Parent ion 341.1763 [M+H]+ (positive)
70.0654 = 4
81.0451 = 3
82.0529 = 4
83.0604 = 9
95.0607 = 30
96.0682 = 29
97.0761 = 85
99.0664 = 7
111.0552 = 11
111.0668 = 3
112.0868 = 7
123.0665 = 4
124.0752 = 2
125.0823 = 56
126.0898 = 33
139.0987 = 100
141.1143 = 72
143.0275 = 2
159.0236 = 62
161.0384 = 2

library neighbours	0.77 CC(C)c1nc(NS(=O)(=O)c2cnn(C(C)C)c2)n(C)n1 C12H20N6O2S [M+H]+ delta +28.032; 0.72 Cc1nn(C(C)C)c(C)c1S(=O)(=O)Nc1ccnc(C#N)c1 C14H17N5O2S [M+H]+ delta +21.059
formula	C14H24N6O2S
fragments	141.1143 C6H13N4+; 139.0987 C6H11N4+; 97.0761 C5H9N2+
groups	sulfonamide, pyrazole
smiles	Cn1nc(C(C)C)nc1NS(=O)(=O)c1c(C)nn(C(C)C)c1C
name	3,5-dimethyl-N-[1-methyl-3-(propan-2-yl)-1H-1,2,4-triazol-5-yl]-1-(propan-2-yl)-1H-pyrazole-4-sulfonamide
instrument	Bruker timsTOF Pro 2
collision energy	60 eV
ccs	187.3
